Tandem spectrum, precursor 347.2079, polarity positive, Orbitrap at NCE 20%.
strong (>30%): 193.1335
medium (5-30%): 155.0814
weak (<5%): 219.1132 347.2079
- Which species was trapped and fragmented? [M+H]+
- Molecular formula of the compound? C18H26N4O3
- Formula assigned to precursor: C18H27N4O3+
- Degrees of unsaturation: 8
- Present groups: lactam, methoxy, aniline nitrogen, urea, benzene ring, piperazine
- Putative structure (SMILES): COc1ccccc1N1CCN(C(=O)NC2CCCCNC2=O)CC1
